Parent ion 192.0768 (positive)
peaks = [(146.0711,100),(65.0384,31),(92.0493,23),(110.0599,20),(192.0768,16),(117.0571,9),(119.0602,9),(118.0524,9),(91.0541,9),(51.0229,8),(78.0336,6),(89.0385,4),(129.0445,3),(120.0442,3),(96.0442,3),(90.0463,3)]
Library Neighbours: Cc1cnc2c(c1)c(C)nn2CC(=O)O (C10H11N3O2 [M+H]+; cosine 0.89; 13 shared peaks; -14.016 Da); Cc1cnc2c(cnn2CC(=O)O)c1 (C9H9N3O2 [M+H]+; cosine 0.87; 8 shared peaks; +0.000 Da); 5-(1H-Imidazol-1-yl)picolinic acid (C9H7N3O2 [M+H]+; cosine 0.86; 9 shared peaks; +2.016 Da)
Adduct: [M+H]+
Formula: C9H9N3O2
Precursor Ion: C9H10N3O2+
Fragments: 146.0711 C8H8N3+; 129.0445 C8H5N2+
Neutral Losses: CH2O2 (formic acid (or H2O + CO)) to 146.0711
Groups: carboxylic acid, pyridine, pyrazole
Smiles: Cc1nn(CC(=O)O)c2ncccc12
Instrument: Orbitrap ID-X, MSn scans merged into one pseudo-MS2
Collision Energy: stepped or merged NCE 20/30/40/60
